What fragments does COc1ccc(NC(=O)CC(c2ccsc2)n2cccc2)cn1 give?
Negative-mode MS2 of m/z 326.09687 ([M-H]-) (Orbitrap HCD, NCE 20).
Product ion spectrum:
above 30% of base peak: [326.09802 [C17H16N3O2S-]]
5-30%: [66.03474 [C4H4N-] / 123.05653 [C6H7N2O-] / 176.05417 [C10H10NS-] / 202.03357 [C11H8NOS-] / 259.05530 [C13H11N2O2S-]]
below 5%: [108.03295 [C5H4N2O-] / 311.07459 [C16H13N3O2S-]]
